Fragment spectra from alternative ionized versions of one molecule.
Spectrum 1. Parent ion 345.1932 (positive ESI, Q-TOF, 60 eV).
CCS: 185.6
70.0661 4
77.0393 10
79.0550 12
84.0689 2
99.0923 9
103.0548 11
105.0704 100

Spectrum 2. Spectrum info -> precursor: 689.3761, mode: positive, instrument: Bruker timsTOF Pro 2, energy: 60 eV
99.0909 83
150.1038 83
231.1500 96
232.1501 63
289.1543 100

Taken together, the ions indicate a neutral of 344.1859 from 345.1932 as [M+H]+; 344.1844 from 689.3761 as [2M+H]+.
Candidate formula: C18H24N4O3. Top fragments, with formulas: from the [2M+H]+ precursor, 231.1500 C14H19N2O+, 150.1038 C8H12N3+, 99.0909 C5H11N2+. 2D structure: COCc1noc(CN2CCN(C(=O)C(C)c3ccccc3)CC2)n1.
